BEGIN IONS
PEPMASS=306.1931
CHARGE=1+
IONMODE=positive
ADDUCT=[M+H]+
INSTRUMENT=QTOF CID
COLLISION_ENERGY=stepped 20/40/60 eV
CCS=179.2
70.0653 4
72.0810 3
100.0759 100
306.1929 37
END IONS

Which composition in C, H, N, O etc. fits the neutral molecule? C15H23N5O2
Q: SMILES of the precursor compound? n1ccc(C)nc1N1CCN(C(=O)CN2CCOCC2)CC1
